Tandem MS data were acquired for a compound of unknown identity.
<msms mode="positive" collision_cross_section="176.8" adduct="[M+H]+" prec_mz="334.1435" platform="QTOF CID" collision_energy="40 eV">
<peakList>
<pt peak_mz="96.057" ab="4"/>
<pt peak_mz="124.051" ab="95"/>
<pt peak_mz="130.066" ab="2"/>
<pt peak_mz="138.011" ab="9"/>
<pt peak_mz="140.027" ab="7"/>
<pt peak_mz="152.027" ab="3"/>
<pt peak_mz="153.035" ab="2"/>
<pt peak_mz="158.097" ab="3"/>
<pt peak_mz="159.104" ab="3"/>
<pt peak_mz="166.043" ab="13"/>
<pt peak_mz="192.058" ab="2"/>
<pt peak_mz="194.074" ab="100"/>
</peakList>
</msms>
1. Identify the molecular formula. C16H20ClN5O
2. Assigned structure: C(=O)(Nc1ccn(C)n1)NC1CCCN(c2ccccc2Cl)C1
